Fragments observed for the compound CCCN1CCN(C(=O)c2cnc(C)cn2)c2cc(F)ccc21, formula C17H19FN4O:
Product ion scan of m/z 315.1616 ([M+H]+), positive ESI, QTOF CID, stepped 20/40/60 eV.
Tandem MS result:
         m/z    intensità
-------------------------
     165.083          100
     194.122           67
     315.162           21
     150.059           10
     137.052           10
      93.045            9
     257.121            8
     193.114            7
     164.075            7
     124.056            5
     145.076            4
     149.051            3
CCS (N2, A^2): 172.2
